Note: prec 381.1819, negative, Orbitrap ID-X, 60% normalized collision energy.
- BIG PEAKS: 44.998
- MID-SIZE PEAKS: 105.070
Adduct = [M+HCOO]-
Candidate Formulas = C21H24N2O2 (-0.2 ppm), C14H24N8S (-2.3 ppm), C14H21FN8O (+4.3 ppm); 15 CHNOPSFCl formulas within 5 ppm
Formula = C21H24N2O2
Fragments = 105.070 C8H9-
Smiles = Cc1cccc(CC(=O)Nc2ccc(C)c(N3CCCCC3=O)c2)c1
Name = N-[4-methyl-3-(2-oxopiperidin-1-yl)phenyl]-2-(3-methylphenyl)acetamide
